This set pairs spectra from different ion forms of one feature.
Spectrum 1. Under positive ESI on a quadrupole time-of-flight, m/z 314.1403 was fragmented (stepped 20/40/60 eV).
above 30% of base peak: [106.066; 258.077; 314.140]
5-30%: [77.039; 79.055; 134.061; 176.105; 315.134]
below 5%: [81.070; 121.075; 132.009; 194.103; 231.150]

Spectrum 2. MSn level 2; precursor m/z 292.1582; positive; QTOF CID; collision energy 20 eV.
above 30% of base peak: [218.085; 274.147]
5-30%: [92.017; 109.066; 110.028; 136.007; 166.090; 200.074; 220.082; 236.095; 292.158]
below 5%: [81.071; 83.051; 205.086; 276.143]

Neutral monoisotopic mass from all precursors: 291.1511 from 314.1403 as [M+Na]+, 291.1509 from 292.1582 as [M+H]+.
- Give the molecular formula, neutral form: C13H25NO4S
- Peak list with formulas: from the [M+H]+ precursor, 274.147 C13H24NO3S+; 236.095 C9H18NO4S+; 218.085 C9H16NO3S+; 166.090 C6H16NO2S+; 110.028 C2H8NO2S+
- SMILES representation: N(CCS(=O)(=O)C(C)(C)C)C(=O)C1(O)CCCCC1
